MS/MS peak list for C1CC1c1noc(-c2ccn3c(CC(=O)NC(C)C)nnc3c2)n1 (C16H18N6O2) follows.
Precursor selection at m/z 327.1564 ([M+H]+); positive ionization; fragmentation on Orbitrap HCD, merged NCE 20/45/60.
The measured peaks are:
66.034 4 C4H4N+
93.045 5 C5H5N2+
121.039 19
132.056 4 C7H6N3+
133.063 3 C7H7N3+
159.043 9 C8H5N3O+
186.030 3
191.032 3
218.116 8 C11H14N4O+
228.052 5 C10H6N5O2+
240.088 5 C12H10N5O+
267.099 3 C13H11N6O+
268.083 25 C13H10N5O2+
285.109 3 C13H13N6O2+
327.156 100 C16H19N6O2+
